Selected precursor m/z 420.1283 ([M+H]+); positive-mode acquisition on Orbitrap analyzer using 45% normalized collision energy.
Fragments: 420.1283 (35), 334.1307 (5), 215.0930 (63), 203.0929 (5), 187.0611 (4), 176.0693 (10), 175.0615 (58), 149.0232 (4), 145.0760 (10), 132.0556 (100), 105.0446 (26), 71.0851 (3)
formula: C19H16F3N5O3
smiles: O=C(Cn1nc(-c2cccnc2)n(C2CC2)c1=O)Nc1ccc(OC(F)(F)F)cc1
